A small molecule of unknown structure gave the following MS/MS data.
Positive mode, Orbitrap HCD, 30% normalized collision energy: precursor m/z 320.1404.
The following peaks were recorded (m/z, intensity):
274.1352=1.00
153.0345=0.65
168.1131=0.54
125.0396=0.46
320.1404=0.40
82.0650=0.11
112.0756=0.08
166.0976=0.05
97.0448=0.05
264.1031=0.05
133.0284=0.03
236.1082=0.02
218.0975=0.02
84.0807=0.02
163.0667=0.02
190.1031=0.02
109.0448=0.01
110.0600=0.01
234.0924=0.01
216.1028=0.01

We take [M+H]+, so the intact neutral weighs 320.1404 - 1.0073 = 319.1331 Da.
There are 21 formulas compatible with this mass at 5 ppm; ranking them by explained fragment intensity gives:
C16H18FN3O3 -0.3 ppm, 100%
C10H19FN7O2P +2.9 ppm, 67%
C9H15F2N9O2 +4.5 ppm, 66%
C13H19F2N3O4 -3.9 ppm, 63%
The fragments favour C16H18FN3O3 (-0.3 ppm; RDBE 9).
Peak-by-peak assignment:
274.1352 C15H17FN3O+, loss of formic acid (or H2O + CO) (CH2O2)
168.1131 C8H14N3O+, loss of C8H5FO2
166.0976 C8H12N3O+, loss of C8H7FO2
153.0345 C8H6FO2+, loss of C8H13N3O
133.0284 C8H5O2+, loss of C8H14FN3O
125.0396 C7H6FO+, loss of C9H13N3O2
112.0756 C6H10NO+, loss of C10H9FN2O2
97.0448 C6H6F+, loss of C10H13N3O3
82.0650 C5H8N+, loss of C11H11FN2O3
Identified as Cc1noc(C2CCN(C(C(=O)O)c3ccccc3F)CC2)n1 (molecular formula C16H18FN3O3).
